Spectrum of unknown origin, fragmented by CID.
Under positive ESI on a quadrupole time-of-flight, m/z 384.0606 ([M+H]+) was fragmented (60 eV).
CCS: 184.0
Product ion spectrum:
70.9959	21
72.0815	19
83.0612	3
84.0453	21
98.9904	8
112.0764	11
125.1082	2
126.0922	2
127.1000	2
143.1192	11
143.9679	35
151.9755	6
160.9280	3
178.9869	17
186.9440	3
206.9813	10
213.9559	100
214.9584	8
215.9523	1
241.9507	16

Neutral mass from [M+H]+: 384.0606 - 1.0073 = 383.0533 Da.
The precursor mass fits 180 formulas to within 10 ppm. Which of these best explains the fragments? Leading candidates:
C16H18ClN3O2S2 +1.1 ppm, 100%
C12H19FN3O4PS2 -1.4 ppm, 100%
C15H18N3O3PS2 +1.6 ppm, 100%
NOTE: C16H18ClN3O2S2 and C15H18N3O3PS2 tie on coverage -> reporting C16H18ClN3O2S2 (+1.1 ppm, RDBE 9)
Proposed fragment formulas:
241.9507 C9H5ClNOS2+, loss of C7H14N2O
213.9559 C8H5ClNS2+, loss of C8H14N2O2
143.1192 C7H15N2O+, loss of C9H4ClNOS2
112.0764 C6H10NO+, loss of C10H9ClN2OS2
84.0453 C4H6NO+, loss of C12H13ClN2OS2
83.0612 C4H7N2+, loss of C12H12ClNO2S2
72.0815 C4H10N+, loss of C12H9ClN2O2S2
Annotated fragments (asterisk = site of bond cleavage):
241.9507 *C(=O)Cc1csc(-c2ccc(Cl)s2)n1
213.9559 *Cc1csc(-c2ccc(Cl)s2)n1
143.1192 *NC1CCN(C(C)C)C1=O
72.0815 *CN(*)C(C)C
Compound: C(C)(C)N1CCC(NC(=O)Cc2csc(-c3ccc(Cl)s3)n2)C1=O; Formula: C16H18ClN3O2S2
